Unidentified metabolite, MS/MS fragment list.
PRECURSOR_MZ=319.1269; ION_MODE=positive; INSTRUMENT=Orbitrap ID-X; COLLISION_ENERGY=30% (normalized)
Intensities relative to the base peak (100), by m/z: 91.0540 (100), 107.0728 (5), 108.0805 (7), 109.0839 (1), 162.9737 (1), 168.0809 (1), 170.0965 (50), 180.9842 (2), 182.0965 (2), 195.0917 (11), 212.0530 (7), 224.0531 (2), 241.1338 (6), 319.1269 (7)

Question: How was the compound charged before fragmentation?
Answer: [M+H]+
Question: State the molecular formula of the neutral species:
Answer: C20H18N2S
Question: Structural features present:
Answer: aniline nitrogen, benzene ring
Question: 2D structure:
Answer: S=C(NCc1ccccc1)Nc1ccc(-c2ccccc2)cc1
